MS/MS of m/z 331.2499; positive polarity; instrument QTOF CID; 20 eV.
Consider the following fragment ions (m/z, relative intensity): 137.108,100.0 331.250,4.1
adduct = [M+H]+
formula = C19H30N4O
smiles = Cn1ccnc1C1N(C(=O)NCC(C)(C)C2=CCCC2)CC1(C)C
